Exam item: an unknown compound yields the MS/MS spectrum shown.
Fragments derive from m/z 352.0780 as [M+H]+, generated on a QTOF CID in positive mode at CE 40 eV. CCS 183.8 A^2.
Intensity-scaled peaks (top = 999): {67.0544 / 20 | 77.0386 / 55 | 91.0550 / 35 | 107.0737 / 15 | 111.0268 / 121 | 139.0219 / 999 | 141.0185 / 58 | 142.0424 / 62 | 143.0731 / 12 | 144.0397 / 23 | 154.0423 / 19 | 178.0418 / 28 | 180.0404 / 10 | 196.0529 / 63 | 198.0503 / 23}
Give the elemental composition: C17H18ClNO3S
Molecular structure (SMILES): Cc1ccc(S(=O)(=O)CCC(=O)Nc2cccc(Cl)c2C)cc1
